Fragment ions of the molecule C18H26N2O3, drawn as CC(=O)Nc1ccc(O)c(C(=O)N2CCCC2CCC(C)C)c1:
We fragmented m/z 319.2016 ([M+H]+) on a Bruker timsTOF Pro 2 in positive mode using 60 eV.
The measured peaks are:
strong (>30%): 108.0454 80.0500 178.0512
medium (5-30%): 136.0403 150.0557 81.0340 122.0613 110.0610 109.0292
weak (<5%): 115.0552 94.0662 92.0501 91.0551 137.0242 93.0343
CCS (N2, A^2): 176.1
